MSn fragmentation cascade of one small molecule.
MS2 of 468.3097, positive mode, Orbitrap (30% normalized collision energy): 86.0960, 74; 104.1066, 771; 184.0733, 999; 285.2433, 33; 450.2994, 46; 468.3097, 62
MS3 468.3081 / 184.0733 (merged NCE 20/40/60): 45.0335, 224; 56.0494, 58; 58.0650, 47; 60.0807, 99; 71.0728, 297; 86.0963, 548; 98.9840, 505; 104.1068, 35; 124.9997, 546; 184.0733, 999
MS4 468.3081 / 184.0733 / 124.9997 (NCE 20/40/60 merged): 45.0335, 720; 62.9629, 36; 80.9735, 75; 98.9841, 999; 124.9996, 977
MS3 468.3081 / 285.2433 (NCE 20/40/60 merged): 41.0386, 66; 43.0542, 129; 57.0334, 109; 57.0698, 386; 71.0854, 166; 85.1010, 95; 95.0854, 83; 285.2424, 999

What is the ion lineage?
C22H47NO7P+, minus C17H32O3 gives C5H15NO4P+, minus C3H9N gives C2H6O4P+
C22H47NO7P+, minus C5H14NO4P gives C17H33O3+
adduct	[M]+
formula	C22H47NO7P+
class	Lipids and lipid-like molecules / Glycerophospholipids
name	1-Myristoyl-sn-glycero-3-phosphocholine
smiles	CCCCCCCCCCCCCC(=O)OCC(O)COP(=O)(O)OCC[N+](C)(C)C
